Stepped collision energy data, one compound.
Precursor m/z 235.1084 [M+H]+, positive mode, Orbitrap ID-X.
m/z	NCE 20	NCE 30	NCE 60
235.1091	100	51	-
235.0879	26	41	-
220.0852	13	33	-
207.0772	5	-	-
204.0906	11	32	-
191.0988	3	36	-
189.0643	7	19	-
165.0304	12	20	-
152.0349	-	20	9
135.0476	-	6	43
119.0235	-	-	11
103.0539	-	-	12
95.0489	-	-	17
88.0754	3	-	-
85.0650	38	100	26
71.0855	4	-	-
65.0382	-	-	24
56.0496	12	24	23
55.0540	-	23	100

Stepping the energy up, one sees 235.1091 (C12H15N2O3+) lose its lead to 55.0540 (C4H7+).
1. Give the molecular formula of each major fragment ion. 220.0852 C11H12N2O3+, 204.0906 C11H12N2O2+, 165.0304 C7H5N2O3+, 119.0235 C6H3N2O+, 55.0540 C4H7+
2. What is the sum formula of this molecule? C12H14N2O3
3. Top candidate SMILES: CC(C)(C)Cc1noc2ncc(C(=O)O)cc12
